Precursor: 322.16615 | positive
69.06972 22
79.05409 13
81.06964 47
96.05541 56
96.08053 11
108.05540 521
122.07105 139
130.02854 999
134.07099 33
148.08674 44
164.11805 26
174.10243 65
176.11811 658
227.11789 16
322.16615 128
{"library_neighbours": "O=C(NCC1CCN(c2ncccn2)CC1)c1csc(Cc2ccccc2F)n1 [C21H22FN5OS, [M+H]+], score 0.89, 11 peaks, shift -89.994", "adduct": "[M+H]+", "formula": "C18H19N5O", "fragments": "176.11811 C10H14N3+, 174.10243 C10H12N3+, 130.02854 C8H4NO+, 122.07105 C6H8N3+, 108.05540 C5H6N3+", "smiles": "N#Cc1ccc(C(=O)NCC2CCN(c3ncccn3)CC2)cc1", "instrument": "Orbitrap ID-X", "collision_energy": "45% (normalized)"}
